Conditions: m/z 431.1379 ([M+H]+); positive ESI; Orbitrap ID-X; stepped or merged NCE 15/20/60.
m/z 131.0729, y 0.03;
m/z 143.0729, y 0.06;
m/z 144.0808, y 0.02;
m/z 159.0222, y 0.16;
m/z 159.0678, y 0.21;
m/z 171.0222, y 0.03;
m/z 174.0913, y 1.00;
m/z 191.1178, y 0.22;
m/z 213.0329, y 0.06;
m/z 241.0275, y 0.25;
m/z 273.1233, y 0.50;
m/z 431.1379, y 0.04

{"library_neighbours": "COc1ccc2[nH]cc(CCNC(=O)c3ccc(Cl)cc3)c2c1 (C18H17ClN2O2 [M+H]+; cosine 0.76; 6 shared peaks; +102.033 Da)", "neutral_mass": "430.1311", "candidate_formulas": "C15H29Cl2N4O4P (+0.6 ppm), C20H22N4O5S (-1.1 ppm), C13H28ClN6O4PS (-2.9 ppm), C14H25Cl2F5N4O (-4.5 ppm); 122 CHNOPSFCl formulas within 5 ppm", "formula": "C20H22N4O5S", "rdbe": "12", "smiles": "COc1ccc2[nH]cc(CCNC(=O)c3sc(NC(=O)CCC(=O)O)nc3C)c2c1", "name": "EiM08-26631"}
